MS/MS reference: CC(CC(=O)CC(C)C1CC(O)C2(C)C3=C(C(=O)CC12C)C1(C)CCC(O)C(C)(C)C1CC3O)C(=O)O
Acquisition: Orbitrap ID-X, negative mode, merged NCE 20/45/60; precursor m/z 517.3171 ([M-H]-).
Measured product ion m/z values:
Abundant [30-100%]: 517.317 / 301.180 / 287.164. Less abundant [5-30%]: 499.306 / 455.316 / 303.196 / 302.188 / 287.201 / 285.185 / 249.149 / 235.169 / 197.117 / 195.102 / 179.107 / 165.091 / 163.076 / 162.068 / 151.112 / 149.096 / 79.055.
